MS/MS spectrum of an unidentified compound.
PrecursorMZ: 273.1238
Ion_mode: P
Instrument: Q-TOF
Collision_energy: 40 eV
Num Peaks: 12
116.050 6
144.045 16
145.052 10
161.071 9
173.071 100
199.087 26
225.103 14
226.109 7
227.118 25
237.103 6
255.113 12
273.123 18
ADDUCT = [M+H]+
NEUTRAL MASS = 272.1161
PRECURSOR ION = C15H17N2O3+
FRAGMENTS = 227.118 C14H15N2O+; 225.103 C14H13N2O+; 199.087 C12H11N2O+; 173.071 C10H9N2O+; 144.045 C9H6NO+
NEUTRAL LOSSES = CH2O2 (formic acid (or H2O + CO)) to 227.118
FORMULA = C15H16N2O3
RDBE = 9
GROUPS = carboxylic acid, phenol, benzene ring, pyridine, piperidine
SMILES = O=C(O)C1CCN(c2ccc3cccc(O)c3n2)CC1
